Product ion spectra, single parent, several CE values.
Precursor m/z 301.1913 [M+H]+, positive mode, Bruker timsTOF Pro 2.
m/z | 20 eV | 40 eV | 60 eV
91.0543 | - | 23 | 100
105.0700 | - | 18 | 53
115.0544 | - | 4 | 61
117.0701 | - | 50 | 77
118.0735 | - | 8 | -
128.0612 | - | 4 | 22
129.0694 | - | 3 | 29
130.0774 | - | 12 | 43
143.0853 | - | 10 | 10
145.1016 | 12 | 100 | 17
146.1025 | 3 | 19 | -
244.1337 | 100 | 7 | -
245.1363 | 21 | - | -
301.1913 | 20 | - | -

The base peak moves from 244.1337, C15H18NO2+, at the lowest energy to 91.0543, C7H7+, at the highest.
Q: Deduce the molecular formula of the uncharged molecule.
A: C18H24N2O2
Q: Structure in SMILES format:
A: CC1(C)NC(=O)CC1C(=O)N1CCCC1(C)c1ccccc1
Q: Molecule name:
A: 5,5-dimethyl-4-(2-methyl-2-phenylpyrrolidine-1-carbonyl)pyrrolidin-2-one
